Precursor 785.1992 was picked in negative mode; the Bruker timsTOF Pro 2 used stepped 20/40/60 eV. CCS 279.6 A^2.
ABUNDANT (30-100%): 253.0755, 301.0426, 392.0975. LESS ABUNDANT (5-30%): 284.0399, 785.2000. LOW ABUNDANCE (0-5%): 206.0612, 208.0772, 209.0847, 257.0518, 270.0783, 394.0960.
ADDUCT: [2M-H]-
NEUTRAL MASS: 393.1035
FORMULA: C22H19NO4S
FRAGMENTS: 392.0975 C22H18NO4S-; 284.0399 C15H10NO3S-; 208.0772 C14H10NO-
RDBE: 14
GROUPS: carboxylic acid; amide; benzene ring
SMILES: O=C(O)c1cccc(C(=O)Nc2cccc(CS(=O)Cc3ccccc3)c2)c1
